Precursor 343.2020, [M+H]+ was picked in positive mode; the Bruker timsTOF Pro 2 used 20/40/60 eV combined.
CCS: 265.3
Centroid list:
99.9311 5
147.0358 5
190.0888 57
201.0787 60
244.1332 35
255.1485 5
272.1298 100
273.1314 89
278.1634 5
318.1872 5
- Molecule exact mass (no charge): 342.1943
- formula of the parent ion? C20H27N2O3+
- MS2 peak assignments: 272.1298 C16H18NO3+, 255.1485 C16H19N2O+, 244.1332 C15H18NO2+, 201.0787 C12H11NO2+
- Elemental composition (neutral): C20H26N2O3
- how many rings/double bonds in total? 9
- Elucidated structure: O=C(C1Cc2ccccc2CN1C(=O)COCC1CC1)N1CCCC1
